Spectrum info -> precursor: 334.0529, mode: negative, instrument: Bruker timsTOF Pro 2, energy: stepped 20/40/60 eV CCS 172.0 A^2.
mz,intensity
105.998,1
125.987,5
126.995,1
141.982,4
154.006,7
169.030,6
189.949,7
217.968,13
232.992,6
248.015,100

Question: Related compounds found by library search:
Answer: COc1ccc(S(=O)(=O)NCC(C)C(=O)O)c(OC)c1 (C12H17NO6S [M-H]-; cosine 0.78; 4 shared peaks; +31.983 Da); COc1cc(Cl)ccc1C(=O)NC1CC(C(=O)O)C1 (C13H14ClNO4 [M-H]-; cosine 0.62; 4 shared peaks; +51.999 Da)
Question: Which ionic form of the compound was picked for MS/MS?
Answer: [M-H]-
Question: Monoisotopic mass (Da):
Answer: 335.0594
Question: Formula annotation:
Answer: C13H18ClNO5S
Question: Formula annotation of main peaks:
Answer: 248.015 C9H11ClNO3S-; 217.968 C7H5ClNO3S-; 189.949 C6H3ClO3S-
Question: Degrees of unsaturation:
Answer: 5
Question: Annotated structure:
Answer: CCN(C(C)CC(=O)O)S(=O)(=O)c1ccc(OC)c(Cl)c1
